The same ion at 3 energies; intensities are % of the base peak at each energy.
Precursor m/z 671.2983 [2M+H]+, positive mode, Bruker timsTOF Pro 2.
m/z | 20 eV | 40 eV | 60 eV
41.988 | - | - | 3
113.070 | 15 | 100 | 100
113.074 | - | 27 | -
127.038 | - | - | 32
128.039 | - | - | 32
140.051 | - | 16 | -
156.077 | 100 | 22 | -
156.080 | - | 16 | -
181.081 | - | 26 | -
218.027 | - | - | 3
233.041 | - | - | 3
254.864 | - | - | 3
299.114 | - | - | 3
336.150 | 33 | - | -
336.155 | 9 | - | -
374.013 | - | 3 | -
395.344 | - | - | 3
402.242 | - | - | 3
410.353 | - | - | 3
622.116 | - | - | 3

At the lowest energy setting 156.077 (C6H10N3O2+) is the base peak; at the highest, 113.070 (C5H9N2O+) is.
Fragments: 181.081 C11H11F2+, 156.080 C11H10N+, 156.077 C6H10N3O2+, 113.070 C5H9N2O+
Formula: C17H19F2N3O2
Smiles: Cc1cc(CNC(=O)NC2(c3ccc(F)cc3F)CCCC2)no1
